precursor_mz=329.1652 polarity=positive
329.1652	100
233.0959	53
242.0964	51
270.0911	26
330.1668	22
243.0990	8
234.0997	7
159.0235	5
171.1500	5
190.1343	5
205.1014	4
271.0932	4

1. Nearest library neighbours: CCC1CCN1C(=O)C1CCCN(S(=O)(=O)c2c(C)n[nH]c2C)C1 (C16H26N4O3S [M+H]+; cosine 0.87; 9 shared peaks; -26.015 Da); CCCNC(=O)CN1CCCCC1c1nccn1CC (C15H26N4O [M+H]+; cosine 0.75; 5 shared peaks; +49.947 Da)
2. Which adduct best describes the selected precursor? [M+H]+
3. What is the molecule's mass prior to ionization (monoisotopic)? 328.1569
4. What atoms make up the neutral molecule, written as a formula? C14H24N4O3S
5. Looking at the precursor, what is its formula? C14H25N4O3S+
6. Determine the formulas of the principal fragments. 270.0911 C11H16N3O3S+; 242.0964 C10H16N3O2S+; 233.0959 C9H17N2O3S+; 205.1014 C8H17N2O2S+; 171.1500 C9H19N2O+
7. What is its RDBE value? 5
8. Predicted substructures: amide; sulfonamide; piperidine; pyrazole
9. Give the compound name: 1-[(3,5-dimethyl-1H-pyrazol-4-yl)sulfonyl]-N-ethyl-N-methylpiperidine-3-carboxamide
10. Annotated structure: CCN(C)C(=O)C1CCCN(S(=O)(=O)c2c(C)n[nH]c2C)C1
11. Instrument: Bruker timsTOF Pro 2
12. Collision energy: 20 eV
13. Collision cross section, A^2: 171.7
